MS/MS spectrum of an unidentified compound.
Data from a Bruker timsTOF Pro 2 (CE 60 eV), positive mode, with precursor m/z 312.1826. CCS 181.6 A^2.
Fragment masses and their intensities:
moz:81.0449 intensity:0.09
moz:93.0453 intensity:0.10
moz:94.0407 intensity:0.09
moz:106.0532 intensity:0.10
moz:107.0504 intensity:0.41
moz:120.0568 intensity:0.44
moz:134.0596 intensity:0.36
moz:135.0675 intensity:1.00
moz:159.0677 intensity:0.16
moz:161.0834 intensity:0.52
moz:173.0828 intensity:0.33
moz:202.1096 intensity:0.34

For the [M+H]+ case the neutral comes to 312.1826 - 1.0073 = 311.1753 Da.
Note: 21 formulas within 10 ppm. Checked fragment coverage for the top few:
C14H22FN5O2 -1.4 ppm, 79%
C17H21N5O +2.3 ppm, 100%
C16H25NO5 +6.6 ppm, 79%
C14H25N5OS -8.5 ppm, 79%
Anyone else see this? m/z 93.0453 fits C5H5N2+ from C17H21N5O but nothing from C16H25NO5.
Assigned: C17H21N5O; ppm error +2.3; rings + double bonds 10.
Consistent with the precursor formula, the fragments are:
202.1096 C10H12N5+, loss of C7H10O
173.0828 C9H9N4+, loss of C8H13NO
161.0834 C8H9N4+, loss of C9H13NO
159.0677 C8H7N4+, loss of C9H15NO
135.0675 C6H7N4+, loss of C11H15NO
120.0568 C6H6N3+, loss of C11H16N2O
107.0504 C7H7O+, loss of C10H15N5
Fragment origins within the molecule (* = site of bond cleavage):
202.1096 *N1CCC(Nc2ccc3nccn3n2)C1
135.0675 *Nc1ccc2nccn2n1
120.0568 *c1ccc2nccn2n1
107.0504 *C(=O)CC1C=CCC1
It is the C17H21N5O compound drawn as c1cn2nc(NC3CCN(C(=O)CC4C=CCC4)C3)ccc2n1.
Chiral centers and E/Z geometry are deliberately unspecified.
